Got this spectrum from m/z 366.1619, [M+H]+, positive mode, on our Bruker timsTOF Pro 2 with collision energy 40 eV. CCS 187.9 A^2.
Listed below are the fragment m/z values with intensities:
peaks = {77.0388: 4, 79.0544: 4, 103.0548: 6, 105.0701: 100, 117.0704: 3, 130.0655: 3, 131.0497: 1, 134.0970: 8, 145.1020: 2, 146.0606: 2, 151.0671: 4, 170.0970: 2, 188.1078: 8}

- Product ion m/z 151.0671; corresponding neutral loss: C13H13NO2
- What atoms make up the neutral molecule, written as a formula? C21H20FN3O2
- RDBE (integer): 13
- Connectivity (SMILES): c1(-c2ccc(F)c(C)c2)noc(C2CC(=O)N(CCc3ccccc3)C2)n1
